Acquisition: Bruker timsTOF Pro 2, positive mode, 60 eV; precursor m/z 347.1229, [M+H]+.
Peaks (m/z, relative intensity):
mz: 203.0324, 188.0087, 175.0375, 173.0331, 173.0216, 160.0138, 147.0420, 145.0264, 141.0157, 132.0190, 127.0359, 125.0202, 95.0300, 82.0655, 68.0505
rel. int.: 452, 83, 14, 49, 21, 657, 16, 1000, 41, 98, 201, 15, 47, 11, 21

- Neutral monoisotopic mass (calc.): 346.1140
- Determine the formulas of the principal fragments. 203.0324 C9H6F3O2+, 160.0138 C7H3F3O+, 145.0264 C7H4F3+, 132.0190 C6H3F3+, 127.0359 C7H5F2+
- Which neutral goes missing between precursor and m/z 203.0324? C6H12N2O2
- Predicted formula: C15H17F3N2O4
- RDBE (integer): 7
- Structural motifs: amide; alcohol; methoxy; benzene ring; pyrrolidine; trifluoromethyl
- Inferred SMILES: COc1cc(C(F)(F)F)ccc1C(=O)N1CC(O)C(CC(N)=O)C1
- Molecule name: rac-2-[(3R,4S)-4-hydroxy-1-[2-methoxy-4-(trifluoromethyl)benzoyl]pyrrolidin-3-yl]acetamide
